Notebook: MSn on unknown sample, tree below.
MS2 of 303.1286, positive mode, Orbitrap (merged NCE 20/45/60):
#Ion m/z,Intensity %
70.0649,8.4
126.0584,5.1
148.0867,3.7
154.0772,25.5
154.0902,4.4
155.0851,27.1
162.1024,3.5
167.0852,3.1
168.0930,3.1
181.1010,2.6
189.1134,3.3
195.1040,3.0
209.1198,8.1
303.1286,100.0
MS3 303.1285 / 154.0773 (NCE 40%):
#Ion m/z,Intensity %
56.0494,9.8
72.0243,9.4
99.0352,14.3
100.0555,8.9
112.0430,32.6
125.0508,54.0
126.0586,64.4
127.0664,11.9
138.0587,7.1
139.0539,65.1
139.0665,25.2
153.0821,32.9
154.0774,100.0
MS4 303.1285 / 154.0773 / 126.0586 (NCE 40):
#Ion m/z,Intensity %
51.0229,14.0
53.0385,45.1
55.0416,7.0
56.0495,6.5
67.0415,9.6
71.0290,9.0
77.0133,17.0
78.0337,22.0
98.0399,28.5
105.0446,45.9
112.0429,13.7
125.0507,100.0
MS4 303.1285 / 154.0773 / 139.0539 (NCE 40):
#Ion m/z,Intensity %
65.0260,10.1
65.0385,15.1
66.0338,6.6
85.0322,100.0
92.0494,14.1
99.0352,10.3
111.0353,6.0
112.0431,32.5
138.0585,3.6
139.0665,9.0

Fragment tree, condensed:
C12H20FN4O2S+, minus C5H11NO2S gives C7H9FN3+, minus CH2N gives C6H7FN2+
C12H20FN4O2S+, minus C5H11NO2S gives C7H9FN3+, minus CH3 gives C6H6FN3+
Adduct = [M+H]+
Formula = C12H19FN4O2S
Smiles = CCc1ncnc(N2CCC(N(C)S(C)(=O)=O)C2)c1F
